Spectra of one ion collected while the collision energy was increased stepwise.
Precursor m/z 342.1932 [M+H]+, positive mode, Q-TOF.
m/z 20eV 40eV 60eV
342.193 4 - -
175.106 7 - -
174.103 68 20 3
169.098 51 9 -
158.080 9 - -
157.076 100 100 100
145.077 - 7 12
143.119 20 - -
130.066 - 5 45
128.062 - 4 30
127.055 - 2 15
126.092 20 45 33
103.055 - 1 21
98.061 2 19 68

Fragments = 174.103 C10H12N3+; 169.098 C8H13N2O2+; 157.076 C10H9N2+; 145.077 C9H9N2+; 143.119 C7H15N2O+; 126.092 C7H12NO+; 98.061 C5H8NO+
Formula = C18H23N5O2
Smiles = O=C(NCCCN1CCCC1=O)NCc1ccc(-n2cccn2)cc1
